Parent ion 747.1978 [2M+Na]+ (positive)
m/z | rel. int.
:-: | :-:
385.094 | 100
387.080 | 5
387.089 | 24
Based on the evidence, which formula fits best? C18H19ClN2O4
MS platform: Bruker timsTOF Pro 2
Which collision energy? 20 eV
CCS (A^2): 256.3
